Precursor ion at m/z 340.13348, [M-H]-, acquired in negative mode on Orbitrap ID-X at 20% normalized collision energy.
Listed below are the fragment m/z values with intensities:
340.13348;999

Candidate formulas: C15H23N3O4S (-0.5 ppm), C14H21FN5O2P (-2.7 ppm), C17H24ClNO4 (+4.0 ppm); 26 CHNOPSFCl formulas within 5 ppm. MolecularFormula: C15H23N3O4S.
